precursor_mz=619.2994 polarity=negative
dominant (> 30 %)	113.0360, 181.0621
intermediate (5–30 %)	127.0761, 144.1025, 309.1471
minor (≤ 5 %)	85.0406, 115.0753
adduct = [2M-H]-
formula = C15H22N2O5
fragments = 309.1471 C15H21N2O5-, 181.0621 C8H9N2O3-, 144.1025 C7H14NO2-, 127.0761 C7H11O2-, 113.0360 C4H5N2O2-
smiles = CC(C)CC(CNC(=O)C(C)NC(=O)c1ccco1)C(=O)O
instrument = Bruker timsTOF Pro 2
collision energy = 60 eV
ccs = 240.0
